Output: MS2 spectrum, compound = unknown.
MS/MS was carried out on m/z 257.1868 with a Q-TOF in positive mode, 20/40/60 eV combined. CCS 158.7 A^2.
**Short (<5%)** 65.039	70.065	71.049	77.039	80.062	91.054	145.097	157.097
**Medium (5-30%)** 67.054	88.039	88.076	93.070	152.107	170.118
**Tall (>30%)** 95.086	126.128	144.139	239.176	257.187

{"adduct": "[M+H]+", "neutral_losses": "H2O (water) to 239.176", "formula": "C13H24N2O3", "smiles": "CN(CC1CCCCC1O)C(=O)NC1CCOC1"}
